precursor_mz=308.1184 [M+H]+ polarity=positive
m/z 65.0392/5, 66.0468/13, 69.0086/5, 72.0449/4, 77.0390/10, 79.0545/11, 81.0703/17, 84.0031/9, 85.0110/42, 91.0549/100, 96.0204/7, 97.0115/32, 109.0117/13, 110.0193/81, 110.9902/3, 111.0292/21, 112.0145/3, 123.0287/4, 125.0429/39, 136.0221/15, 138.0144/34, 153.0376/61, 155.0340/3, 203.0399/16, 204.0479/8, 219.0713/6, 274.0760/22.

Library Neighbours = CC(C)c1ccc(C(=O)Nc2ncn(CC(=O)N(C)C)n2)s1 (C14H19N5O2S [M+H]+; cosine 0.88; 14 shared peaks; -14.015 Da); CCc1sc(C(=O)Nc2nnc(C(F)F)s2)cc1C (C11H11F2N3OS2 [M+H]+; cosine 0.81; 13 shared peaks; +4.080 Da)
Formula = C13H17N5O2S
Fragments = 153.0376 C8H9OS+, 110.0193 C6H6S+, 85.0110 C4H5S+
Rdbe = 8
Name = N-{1-[(methylcarbamoyl)methyl]-1H-1,2,4-triazol-3-yl}-5-(propan-2-yl)thiophene-2-carboxamide
Smiles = CNC(=O)Cn1cnc(NC(=O)c2ccc(C(C)C)s2)n1
Instrument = Bruker timsTOF Pro 2
Collision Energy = 60 eV
Ccs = 176.6
